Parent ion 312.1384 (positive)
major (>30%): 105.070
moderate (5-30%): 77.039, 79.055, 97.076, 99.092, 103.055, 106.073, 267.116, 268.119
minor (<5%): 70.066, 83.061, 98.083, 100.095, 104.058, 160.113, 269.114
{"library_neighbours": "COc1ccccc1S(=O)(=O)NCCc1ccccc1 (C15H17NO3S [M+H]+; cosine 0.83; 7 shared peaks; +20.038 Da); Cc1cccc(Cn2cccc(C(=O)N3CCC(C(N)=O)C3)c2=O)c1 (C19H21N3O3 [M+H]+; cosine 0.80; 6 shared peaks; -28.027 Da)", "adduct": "[M+H]+", "neutral_mass": "311.1304", "formula": "C14H21N3O3S", "fragments": "267.116 C13H19N2O2S+, 105.070 C8H9+, 99.092 C5H11N2+", "diagnostic_ions": "77.039 = phenyl", "groups": "amide, tertiary amine, sulfonamide, benzene ring, piperazine", "smiles": "NC(=O)CN1CCN(S(=O)(=O)CCc2ccccc2)CC1", "instrument": "Bruker timsTOF Pro 2", "collision_energy": "40 eV", "ccs": "173.4"}
